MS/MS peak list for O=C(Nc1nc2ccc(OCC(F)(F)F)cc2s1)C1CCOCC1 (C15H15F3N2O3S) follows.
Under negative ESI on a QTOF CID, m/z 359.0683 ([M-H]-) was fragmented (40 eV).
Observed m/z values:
Peak m/z	Rel. Int.	assignment
276.058	1.00	C13H12N2O3S-
190.992	0.92	C8H3N2O2S-
164.005	0.26	C7H4N2OS-
162.997	0.17	C7H3N2OS-
232.043	0.04	C12H10NO2S-
135.987	0.02
176.017	0.02
CCS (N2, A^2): 185.2
